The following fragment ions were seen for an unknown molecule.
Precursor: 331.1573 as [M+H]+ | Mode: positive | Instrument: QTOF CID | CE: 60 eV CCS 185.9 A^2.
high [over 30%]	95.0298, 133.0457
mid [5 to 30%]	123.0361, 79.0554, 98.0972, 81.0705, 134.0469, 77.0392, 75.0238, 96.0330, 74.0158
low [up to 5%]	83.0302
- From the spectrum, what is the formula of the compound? C17H19FN4O2
- Structure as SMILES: NCC1CCCCN1C(=O)c1ccc(=O)n(-c2ccc(F)cc2)n1
